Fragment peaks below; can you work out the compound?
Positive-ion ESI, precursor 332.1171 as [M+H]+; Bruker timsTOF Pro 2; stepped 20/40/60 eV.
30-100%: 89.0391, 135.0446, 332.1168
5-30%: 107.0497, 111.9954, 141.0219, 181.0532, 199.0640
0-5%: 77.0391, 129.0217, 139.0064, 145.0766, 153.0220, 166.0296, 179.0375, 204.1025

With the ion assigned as [M+H]+, the free molecule has mass 332.1171 - 1.0073 = 331.1098.
Entry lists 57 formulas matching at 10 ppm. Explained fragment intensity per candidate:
C10H18ClN9S +1.2 ppm, 100%
C15H17N5O2S -1.4 ppm, 100%
C17H18ClN3O2 +3.2 ppm, 100%
C12H19Cl2N7 +5.8 ppm, 100%
Both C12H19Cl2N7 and C17H18ClN3O2 rationalize the MS/MS pattern to the same extent, and the correct formula is C17H18ClN3O2 (+3.2 ppm, RDBE 10).
Explained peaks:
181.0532 C9H10ClN2+, loss of C8H9NO2
141.0219 C6H6ClN2+, loss of C11H13NO2
135.0446 C8H7O2+, loss of C9H12ClN3
107.0497 C7H7O+, loss of C10H12ClN3O
89.0391 C7H5+, loss of C10H14ClN3O2
Which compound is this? N-[1-(3-chloropyridin-2-yl)pyrrolidin-3-yl]-3-(hydroxymethyl)benzamide, C17H18ClN3O2, SMILES O=C(NC1CCN(c2ncccc2Cl)C1)c1cccc(CO)c1.
